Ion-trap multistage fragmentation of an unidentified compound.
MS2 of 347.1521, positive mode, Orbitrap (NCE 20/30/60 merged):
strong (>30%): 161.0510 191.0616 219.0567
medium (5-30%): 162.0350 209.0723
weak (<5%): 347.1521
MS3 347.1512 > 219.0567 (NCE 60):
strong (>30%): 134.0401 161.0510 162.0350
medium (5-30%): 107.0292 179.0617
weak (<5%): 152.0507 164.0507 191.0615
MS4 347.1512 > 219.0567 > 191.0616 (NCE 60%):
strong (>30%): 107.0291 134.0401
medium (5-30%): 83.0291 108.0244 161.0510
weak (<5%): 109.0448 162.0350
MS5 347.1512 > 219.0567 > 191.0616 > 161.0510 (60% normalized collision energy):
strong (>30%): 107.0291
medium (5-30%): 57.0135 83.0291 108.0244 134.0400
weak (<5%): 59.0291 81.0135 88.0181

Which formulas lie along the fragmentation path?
C17H20FN4O3+ -(C6H12N2O)-> C11H8FN2O2+ -(CO)-> C10H8FN2O+ -(CH2O)-> C9H6FN2+
Adduct	[M+H]+
Formula	C17H19FN4O3
Smiles	CC(=O)N1CCN(C(=O)Cn2cnc3cc(F)c(C)cc3c2=O)CC1
